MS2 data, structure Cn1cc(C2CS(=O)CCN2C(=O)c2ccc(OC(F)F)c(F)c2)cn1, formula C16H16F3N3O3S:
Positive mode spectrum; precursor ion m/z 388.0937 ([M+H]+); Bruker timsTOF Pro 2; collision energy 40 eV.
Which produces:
107.0610 (21), 108.0681 (47, C6H8N2+), 109.0764 (82, C6H9N2+), 139.0197 (280), 157.0442 (24), 189.0164 (999), 218.0426 (38, C9H7F3NO2+), 232.0582 (271, C10H9F3NO2+)
